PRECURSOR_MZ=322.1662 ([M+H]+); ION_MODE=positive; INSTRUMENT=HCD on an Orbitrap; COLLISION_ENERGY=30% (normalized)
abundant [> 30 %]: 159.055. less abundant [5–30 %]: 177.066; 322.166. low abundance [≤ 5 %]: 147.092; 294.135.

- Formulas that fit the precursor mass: C18H19N5O (-0.1 ppm), C18H27NS2 (+1.3 ppm), C13H19F4N5 (+3.9 ppm); 13 CHNOPSFCl formulas within 5 ppm
- Elemental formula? C18H19N5O
- Major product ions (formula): 159.055 C9H7N2O+
- Total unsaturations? 12
- Give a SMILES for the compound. Cn1nc(C(=O)N2CCC(Nc3cccnc3)C2)c2ccccc21
- Common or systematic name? N-[1-(1-METHYL-1H-INDAZOLE-3-CARBONYL)PYRROLIDIN-3-YL]PYRIDIN-3-AMINE
